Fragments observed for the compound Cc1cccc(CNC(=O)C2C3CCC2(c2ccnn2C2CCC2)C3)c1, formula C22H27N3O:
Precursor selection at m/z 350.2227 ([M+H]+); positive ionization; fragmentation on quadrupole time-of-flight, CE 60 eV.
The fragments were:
Large (30-100%): m/z 105.0707 133.0771
Medium (5-30%): m/z 77.0393 79.0548 81.0454 103.0550 106.0673 131.0627
